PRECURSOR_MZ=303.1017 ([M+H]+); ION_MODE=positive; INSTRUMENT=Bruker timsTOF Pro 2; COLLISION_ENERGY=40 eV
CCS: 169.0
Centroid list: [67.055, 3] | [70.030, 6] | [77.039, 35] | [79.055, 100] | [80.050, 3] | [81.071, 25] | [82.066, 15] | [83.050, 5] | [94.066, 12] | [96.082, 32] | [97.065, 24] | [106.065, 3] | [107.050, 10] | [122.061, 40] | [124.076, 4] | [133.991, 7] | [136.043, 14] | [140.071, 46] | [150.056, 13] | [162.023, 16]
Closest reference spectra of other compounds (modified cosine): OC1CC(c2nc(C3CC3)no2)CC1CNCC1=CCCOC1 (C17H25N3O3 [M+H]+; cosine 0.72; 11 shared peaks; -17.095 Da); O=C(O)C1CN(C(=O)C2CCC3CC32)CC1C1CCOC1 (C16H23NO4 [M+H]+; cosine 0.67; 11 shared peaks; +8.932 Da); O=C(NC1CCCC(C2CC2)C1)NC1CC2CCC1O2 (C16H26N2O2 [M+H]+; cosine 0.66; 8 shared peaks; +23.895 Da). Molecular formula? C12H18N2O5S. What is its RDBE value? 5. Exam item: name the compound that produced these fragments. 3-(1,1-dioxo-1lambda6-thiomorpholine-4-carbonyl)-3-azabicyclo[4.1.0]heptane-7-carboxylic acid. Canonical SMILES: O=C(O)C1C2CCN(C(=O)N3CCS(=O)(=O)CC3)CC21.
